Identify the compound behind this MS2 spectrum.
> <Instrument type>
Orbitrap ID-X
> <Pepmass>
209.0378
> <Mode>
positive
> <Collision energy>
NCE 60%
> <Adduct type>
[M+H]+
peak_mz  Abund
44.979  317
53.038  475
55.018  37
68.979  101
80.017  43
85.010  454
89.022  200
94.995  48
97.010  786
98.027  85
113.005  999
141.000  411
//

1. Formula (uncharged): C9H8N2O2S
2. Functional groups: carboxylic acid, thiophene, pyrazole
3. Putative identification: 5-(1H-pyrazol-1-ylmethyl)thiophene-2-carboxylic acid
4. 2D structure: O=C(O)c1ccc(Cn2cccn2)s1
